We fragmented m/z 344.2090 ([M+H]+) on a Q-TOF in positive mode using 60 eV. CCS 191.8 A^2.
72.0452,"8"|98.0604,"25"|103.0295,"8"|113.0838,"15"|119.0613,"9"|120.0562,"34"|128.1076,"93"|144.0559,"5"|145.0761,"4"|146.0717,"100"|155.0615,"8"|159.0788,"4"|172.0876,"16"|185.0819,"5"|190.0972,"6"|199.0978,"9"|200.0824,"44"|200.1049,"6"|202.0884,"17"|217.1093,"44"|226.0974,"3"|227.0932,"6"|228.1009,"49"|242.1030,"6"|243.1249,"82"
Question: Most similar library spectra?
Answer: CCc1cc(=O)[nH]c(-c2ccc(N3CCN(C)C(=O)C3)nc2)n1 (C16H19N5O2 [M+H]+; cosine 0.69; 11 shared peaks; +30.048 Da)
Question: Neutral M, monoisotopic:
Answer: 343.2008
Question: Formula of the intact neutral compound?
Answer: C18H25N5O2
Question: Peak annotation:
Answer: 243.1249 C13H15N4O+; 146.0717 C8H8N3+; 128.1076 C7H14NO+
Question: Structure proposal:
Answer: CCc1cc(=O)[nH]c(-c2ccc(NCCNC(=O)C(C)(C)C)nc2)n1
Question: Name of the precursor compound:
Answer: N-(2-{[5-(4-ethyl-6-oxo-1,6-dihydropyrimidin-2-yl)pyridin-2-yl]amino}ethyl)-2,2-dimethylpropanamide
